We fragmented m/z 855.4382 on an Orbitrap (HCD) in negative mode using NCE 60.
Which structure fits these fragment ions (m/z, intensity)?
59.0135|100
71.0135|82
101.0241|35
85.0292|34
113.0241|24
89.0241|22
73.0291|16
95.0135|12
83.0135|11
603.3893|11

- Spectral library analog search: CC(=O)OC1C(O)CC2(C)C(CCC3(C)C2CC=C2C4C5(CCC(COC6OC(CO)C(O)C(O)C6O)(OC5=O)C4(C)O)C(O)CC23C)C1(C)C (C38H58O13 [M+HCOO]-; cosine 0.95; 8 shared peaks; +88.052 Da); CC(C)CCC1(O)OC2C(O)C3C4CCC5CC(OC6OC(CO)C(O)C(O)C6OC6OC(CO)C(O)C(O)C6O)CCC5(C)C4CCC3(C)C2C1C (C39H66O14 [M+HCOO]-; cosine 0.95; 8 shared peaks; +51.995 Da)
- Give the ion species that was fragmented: [M+HCOO]-
- Formula: C42H66O15
- Fragment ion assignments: 101.0241 C4H5O3-, 71.0135 C3H3O2-, 59.0135 C2H3O2-
- Which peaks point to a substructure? 113.0241 = hexuronic-acid or hexose ring fragment, 59.0135 = acetate or sugar cross-ring ion
- double_bond_equivalents: 10
- What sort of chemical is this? Terpene glycosides
- Structure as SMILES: CC1CCC2(C(=O)OC3OC(CO)C(O)C(O)C3O)CCC3(C(=O)O)C(=CCC4C5(C)CCC(OC6OC(CO)C(O)C(O)C6O)C(C)(C)C5CCC43C)C2C1C
- Name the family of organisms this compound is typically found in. Rubiaceae
